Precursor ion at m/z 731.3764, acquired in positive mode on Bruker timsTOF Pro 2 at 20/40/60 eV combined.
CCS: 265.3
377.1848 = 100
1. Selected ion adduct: [2M+Na]+
2. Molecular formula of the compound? C21H26N2O3
3. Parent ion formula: C42H52N4NaO6+
